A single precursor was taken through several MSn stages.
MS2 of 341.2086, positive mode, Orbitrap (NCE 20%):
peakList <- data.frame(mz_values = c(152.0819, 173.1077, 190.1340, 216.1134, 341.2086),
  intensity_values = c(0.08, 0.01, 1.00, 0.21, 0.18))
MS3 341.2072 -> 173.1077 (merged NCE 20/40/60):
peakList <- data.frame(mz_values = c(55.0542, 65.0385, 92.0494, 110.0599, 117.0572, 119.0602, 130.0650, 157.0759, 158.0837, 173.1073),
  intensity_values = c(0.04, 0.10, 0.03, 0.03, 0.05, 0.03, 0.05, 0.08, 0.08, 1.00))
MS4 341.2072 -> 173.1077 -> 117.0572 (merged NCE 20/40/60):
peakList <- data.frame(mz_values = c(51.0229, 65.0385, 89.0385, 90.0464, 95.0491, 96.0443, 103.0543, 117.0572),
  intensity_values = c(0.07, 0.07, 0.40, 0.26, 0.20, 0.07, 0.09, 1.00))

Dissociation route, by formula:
C18H25N6O+ -(C7H12N4O)-> C11H13N2+ -(C3H6N)-> C8H7N+
Adduct	[M+H]+
Formula	C18H24N6O
Smiles	C(=O)(Nc1cnn(C(C)C)c1)N1Cc2ncccc2N2CCCC2C1
